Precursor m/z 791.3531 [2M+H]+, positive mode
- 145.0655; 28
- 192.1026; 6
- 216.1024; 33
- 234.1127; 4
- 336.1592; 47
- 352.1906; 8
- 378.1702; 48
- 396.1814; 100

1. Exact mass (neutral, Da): 395.1733
2. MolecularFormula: C23H25NO5
3. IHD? 12
4. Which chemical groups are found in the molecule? carboxylic acid; amide; methoxy; benzene ring
5. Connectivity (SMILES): COc1cc2c(cc1OC)C(CC(=O)O)N(C(=O)c1ccc3c(c1)CCC3)CC2
6. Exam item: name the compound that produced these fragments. 2-[2-(2,3-dihydro-1H-indene-5-carbonyl)-6,7-dimethoxy-1,2,3,4-tetrahydroisoquinolin-1-yl]acetic acid
7. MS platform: Bruker timsTOF Pro 2
8. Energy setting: 40 eV
9. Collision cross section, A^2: 289.6
